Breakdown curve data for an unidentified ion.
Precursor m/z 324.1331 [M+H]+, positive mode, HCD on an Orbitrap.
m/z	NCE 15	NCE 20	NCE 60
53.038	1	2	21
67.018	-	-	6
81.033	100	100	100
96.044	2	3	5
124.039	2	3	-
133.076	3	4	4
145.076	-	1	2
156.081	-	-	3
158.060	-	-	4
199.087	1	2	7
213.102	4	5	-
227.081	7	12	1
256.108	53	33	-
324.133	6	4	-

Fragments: 256.108 C14H14N3O2+; 227.081 C13H11N2O2+; 81.033 C5H5O+; 53.038 C4H5+
Formula: C18H17N3O3
Smiles: Cc1ccc(-c2noc(C3CC(=O)N(Cc4ccco4)C3)n2)cc1
